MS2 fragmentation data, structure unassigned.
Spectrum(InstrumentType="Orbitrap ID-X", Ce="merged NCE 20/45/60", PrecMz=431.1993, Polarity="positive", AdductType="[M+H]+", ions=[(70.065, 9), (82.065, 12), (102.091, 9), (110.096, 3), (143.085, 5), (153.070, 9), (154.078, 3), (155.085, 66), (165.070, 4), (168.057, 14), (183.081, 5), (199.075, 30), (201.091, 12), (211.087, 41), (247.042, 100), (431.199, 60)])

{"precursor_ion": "C23H31N2O4S+", "formula": "C23H30N2O4S", "rdbe": "10", "groups": "methoxy, tertiary amine, sulfonamide, benzene ring, piperidine, pyrrolidine", "smiles": "COC1CCN(C2CCN(S(=O)(=O)c3ccc(Oc4cccc(C)c4)cc3)CC2)C1"}
